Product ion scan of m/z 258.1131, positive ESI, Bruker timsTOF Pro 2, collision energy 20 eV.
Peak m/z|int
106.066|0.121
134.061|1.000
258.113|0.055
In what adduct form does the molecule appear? [M+H]+. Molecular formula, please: C15H15NO3. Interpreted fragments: 134.061 C8H8NO+, 106.066 C7H8N+. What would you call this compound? 4-methoxyphenyl N-methyl-N-phenylcarbamate. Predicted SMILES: COc1ccc(OC(=O)N(C)c2ccccc2)cc1.
